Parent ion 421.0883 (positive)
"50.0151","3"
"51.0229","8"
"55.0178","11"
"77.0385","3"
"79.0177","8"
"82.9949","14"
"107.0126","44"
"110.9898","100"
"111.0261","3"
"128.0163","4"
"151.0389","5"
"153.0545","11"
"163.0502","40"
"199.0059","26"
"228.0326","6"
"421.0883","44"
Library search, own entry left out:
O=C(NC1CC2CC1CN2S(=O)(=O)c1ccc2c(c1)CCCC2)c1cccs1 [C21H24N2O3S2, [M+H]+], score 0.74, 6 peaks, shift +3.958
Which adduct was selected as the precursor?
[M+H]+
Possible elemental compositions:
C21H19Cl2FN2O2 (+0.6 ppm), C19H20N2O5S2 (-0.8 ppm), C11H19ClF2N6O5S (+3.8 ppm); 142 CHNOPSFCl formulas within 5 ppm
Which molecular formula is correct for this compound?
C19H20N2O5S2
Motif-indicating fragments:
77.0385 = phenyl
Structure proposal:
O=C(NC1CC2CC1CN2S(=O)(=O)c1ccc2c(c1)OCCO2)c1cccs1
Which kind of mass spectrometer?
Orbitrap ID-X, MSn scans merged into one pseudo-MS2
CE:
stepped or merged NCE 20/30/40/45/60
